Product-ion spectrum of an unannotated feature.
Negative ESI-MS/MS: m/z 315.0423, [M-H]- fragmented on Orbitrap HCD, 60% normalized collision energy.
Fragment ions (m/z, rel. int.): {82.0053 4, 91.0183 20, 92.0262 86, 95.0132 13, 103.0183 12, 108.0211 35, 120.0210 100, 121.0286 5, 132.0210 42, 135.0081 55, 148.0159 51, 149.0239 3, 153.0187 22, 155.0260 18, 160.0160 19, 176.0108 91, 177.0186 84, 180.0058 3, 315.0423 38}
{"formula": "C17H13ClO4", "smiles": "Cc1cc(Oc2coc3cc(O)ccc3c2=O)cc(C)c1Cl"}
